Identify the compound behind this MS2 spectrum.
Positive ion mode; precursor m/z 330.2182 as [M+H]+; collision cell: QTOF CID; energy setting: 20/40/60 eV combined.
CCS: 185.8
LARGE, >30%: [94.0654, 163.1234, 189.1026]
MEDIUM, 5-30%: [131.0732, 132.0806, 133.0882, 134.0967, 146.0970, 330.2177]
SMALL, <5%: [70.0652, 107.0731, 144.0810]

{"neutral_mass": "329.2103", "precursor_ion": "C19H28N3O2+", "fragments": "189.1026 C11H13N2O+; 163.1234 C10H15N2+; 94.0654 C6H8N+", "diagnostic_ions": "70.0652 = pyrrolinium (proline/pyrrolidine immonium)", "formula": "C19H27N3O2", "rdbe": "8", "groups": "urea; pyridine; pyrrolidine", "smiles": "Cc1cccc(C2CCCN2C(=O)NC2CCOC(C3CC3)C2)n1"}
